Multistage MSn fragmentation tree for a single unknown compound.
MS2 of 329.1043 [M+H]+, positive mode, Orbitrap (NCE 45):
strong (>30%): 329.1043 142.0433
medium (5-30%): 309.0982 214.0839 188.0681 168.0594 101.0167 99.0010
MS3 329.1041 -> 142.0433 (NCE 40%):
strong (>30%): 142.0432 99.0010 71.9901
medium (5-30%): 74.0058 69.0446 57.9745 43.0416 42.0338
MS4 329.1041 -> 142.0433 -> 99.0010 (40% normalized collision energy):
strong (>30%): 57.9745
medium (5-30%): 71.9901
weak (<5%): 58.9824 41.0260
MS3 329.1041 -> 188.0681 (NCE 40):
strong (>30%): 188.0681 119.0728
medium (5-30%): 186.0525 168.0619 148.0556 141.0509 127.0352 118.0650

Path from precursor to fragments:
C14H16F3N4S+ -(C9H8F3N)-> C5H8N3S+ -(C2H5N)-> C3H3N2S+
C14H16F3N4S+ -(C5H7N3S)-> C9H9F3N+
Assigned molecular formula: C14H15F3N4S
Structural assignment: Cc1nnc(N2CCN(c3cccc(C(F)(F)F)c3)CC2)s1
